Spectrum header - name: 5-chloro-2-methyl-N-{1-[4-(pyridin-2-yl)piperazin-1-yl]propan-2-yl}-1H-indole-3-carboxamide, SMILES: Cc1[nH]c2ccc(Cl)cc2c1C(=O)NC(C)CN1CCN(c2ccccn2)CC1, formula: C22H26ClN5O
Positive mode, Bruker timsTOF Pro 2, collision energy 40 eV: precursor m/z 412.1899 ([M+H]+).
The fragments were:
DOMINANT: [249.0797 [C13H14ClN2O+]; 192.0217 [C10H7ClNO+]]
INTERMEDIATE: [121.0765 [C7H9N2+]; 204.1504 [C12H18N3+]; 147.0921 [C9H11N2+]]
MINOR: [221.1764 [C12H21N4+]]
Ion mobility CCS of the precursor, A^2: 204.2
